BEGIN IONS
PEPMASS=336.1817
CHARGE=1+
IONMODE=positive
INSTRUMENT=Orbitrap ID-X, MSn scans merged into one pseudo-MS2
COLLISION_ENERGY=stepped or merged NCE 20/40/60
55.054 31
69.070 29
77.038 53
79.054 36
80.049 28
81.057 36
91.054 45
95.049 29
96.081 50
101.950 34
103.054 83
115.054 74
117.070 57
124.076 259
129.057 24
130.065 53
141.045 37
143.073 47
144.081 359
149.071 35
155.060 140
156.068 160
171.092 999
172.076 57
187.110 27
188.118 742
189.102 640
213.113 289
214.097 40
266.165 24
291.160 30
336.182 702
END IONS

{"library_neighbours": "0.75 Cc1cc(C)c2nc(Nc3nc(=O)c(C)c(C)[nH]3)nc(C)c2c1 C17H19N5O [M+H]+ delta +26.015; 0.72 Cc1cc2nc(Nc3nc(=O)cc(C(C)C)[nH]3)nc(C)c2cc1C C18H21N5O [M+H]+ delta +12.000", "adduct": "[M+H]+", "formula": "C19H21N5O", "precursor_ion": "C19H22N5O+", "diagnostic_ions": "77.038 = phenyl", "smiles": "Cc1cc(C)c2nc(Nc3nc(=O)c4c([nH]3)CCCC4)nc(C)c2c1"}
